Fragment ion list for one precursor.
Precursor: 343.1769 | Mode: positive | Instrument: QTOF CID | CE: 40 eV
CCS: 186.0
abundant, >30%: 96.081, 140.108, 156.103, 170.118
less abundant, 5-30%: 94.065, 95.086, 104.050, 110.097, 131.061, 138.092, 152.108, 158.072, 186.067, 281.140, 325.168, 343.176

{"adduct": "[M+H]+", "neutral_mass": "342.1692", "formula": "C18H22N4O3", "groups": "carboxylic acid, amide, benzene ring, piperidine", "smiles": "O=C(O)CCC1CCCN(C(=O)Cn2cnc(-c3ccccc3)n2)C1"}
